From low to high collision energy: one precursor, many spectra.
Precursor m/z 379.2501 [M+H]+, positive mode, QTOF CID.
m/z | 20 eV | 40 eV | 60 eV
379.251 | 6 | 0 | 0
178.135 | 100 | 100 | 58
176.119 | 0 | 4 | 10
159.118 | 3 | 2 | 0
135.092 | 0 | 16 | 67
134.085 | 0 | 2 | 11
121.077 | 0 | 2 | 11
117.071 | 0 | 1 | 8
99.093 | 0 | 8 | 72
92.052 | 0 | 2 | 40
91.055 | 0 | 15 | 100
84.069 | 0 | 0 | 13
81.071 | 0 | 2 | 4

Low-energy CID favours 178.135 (C10H16N3+), whereas high-energy CID favours 91.055 (C7H7+).
1. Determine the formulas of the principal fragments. 178.135 C10H16N3+; 176.119 C10H14N3+; 135.092 C8H11N2+; 134.085 C8H10N2+; 121.077 C7H9N2+; 99.093 C5H11N2+; 92.052 C6H6N+; 91.055 C7H7+
2. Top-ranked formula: C23H30N4O
3. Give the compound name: N-[cyclopentyl(phenyl)methyl]-4-[(pyridin-2-yl)methyl]piperazine-1-carboxamide
4. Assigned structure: O=C(NC(c1ccccc1)C1CCCC1)N1CCN(Cc2ccccn2)CC1
